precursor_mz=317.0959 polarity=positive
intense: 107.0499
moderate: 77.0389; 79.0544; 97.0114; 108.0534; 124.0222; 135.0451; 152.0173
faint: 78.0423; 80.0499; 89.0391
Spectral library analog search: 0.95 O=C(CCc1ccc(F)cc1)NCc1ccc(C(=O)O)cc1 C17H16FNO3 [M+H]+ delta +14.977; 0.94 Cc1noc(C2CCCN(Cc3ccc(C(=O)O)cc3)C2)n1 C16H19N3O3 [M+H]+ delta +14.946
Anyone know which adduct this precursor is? [M+H]+
Computed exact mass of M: 316.0882
Formula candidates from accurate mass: C16H16N2O3S (+1.5 ppm), C10H22Cl2N4OS (-1.6 ppm), C19H12F4 (+3.5 ppm); 63 CHNOPSFCl formulas within 10 ppm
Assigned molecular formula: C16H16N2O3S
Identify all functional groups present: carboxylic acid; amide; benzene ring; thiazole
Resolved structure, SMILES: CN(Cc1ccc(C(=O)O)cc1)C(=O)c1csc(C2CC2)n1
MS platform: Bruker timsTOF Pro 2
Energy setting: 60 eV
Collision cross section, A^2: 177.4
